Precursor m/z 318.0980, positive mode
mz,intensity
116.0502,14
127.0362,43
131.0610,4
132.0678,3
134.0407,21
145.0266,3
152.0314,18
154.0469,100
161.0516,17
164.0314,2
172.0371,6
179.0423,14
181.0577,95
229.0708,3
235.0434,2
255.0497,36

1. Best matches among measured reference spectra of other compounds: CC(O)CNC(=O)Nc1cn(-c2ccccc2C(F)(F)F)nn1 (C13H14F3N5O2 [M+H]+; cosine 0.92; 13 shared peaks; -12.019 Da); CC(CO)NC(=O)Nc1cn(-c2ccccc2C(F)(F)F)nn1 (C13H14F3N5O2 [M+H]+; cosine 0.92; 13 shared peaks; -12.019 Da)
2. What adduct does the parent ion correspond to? [M+H]+
3. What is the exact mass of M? 317.0900
4. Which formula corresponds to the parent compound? C12H11F4N5O
5. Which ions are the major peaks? 255.0497 C10H6F3N4O+
6. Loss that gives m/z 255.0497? C2H6FN
7. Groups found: urea; benzene ring; trifluoromethyl
8. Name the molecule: 3-(2-fluoroethyl)-1-{1-[2-(trifluoromethyl)phenyl]-1H-1,2,3-triazol-4-yl}urea
9. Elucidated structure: O=C(NCCF)Nc1cn(-c2ccccc2C(F)(F)F)nn1
10. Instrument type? Bruker timsTOF Pro 2
11. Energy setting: 40 eV
12. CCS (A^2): 164.2
